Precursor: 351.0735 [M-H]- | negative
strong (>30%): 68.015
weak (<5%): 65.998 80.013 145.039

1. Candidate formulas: C15H14F2N4O2S (+0.6 ppm), C17H18ClFN2OS (-1.3 ppm), C8H14F5N6O2P (-8.0 ppm); 127 CHNOPSFCl formulas within 10 ppm
2. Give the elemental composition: C15H14F2N4O2S
3. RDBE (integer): 10
4. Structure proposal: CCC(Nc1nnc(-c2ccon2)s1)c1ccc(OC(F)F)cc1
5. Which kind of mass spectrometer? Bruker timsTOF Pro 2
6. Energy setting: 60 eV
7. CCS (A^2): 183.5
